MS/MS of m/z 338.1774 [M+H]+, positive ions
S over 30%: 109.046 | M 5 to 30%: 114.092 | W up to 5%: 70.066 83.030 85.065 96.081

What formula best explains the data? C18H24FNO4. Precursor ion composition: C18H25FNO4+. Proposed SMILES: c1cccc(F)c1CC(C)C(=O)N(CCC(=O)O)CC1CCCO1. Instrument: Bruker timsTOF Pro 2. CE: 60 eV.
